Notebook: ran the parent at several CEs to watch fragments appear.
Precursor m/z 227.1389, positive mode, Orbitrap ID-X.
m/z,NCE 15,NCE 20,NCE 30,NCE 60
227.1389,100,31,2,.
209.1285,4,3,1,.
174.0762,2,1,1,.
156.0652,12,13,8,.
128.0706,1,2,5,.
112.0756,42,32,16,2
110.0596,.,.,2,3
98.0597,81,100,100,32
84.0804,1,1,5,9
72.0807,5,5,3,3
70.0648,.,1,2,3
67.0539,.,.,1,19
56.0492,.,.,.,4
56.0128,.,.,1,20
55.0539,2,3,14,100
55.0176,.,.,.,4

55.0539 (C4H7+) becomes the base peak at high energy, while 227.1389 (C11H19N2O3+) holds that role at low energy.
Q: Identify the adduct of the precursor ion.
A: [M+H]+
Q: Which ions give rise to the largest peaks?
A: 156.0652 C7H10NO3+; 112.0756 C6H10NO+; 98.0597 C5H8NO+; 67.0539 C5H7+; 56.0128 C2H2NO+; 55.0539 C4H7+
Q: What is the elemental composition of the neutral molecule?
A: C11H18N2O3
Q: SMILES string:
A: O=C(O)C1CCN(C(=O)N2CCCC2)CC1
